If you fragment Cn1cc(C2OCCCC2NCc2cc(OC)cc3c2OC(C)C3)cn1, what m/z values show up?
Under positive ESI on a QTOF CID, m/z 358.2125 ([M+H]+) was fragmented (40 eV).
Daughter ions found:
91.054 7
117.070 8
119.086 19
121.065 7
134.073 6
144.057 3
149.060 2
149.097 55
159.081 5
162.068 8
177.092 100
CCS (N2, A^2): 186.6
